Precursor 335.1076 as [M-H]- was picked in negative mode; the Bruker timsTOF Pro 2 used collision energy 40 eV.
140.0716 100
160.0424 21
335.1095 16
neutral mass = 336.1144
formula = C16H20N2O4S
fragments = 160.0424 C6H10NO2S-, 140.0716 C7H10NO2-
smiles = O=C(O)C1CC2CCC1N2S(=O)(=O)N1CCc2ccccc2C1
